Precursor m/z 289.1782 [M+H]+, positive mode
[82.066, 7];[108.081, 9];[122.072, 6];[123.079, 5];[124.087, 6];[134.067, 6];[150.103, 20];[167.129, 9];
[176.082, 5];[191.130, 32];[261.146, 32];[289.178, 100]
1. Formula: C14H20N6O
2. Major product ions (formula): 261.146 C12H17N6O+; 176.082 C9H10N3O+; 167.129 C8H15N4+; 150.103 C8H12N3+; 124.087 C6H10N3+; 122.072 C6H8N3+; 82.066 C5H8N+
3. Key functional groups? piperidine, pyrimidine
4. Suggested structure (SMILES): n1cn(C)c(C2CCN(c3cc(OCC)ncn3)CC2)n1
5. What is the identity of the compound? 4-ethoxy-6-[4-(4-methyl-4H-1,2,4-triazol-3-yl)piperidin-1-yl]pyrimidine
6. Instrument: Bruker timsTOF Pro 2
7. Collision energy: stepped 20/40/60 eV
8. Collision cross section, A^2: 166.1
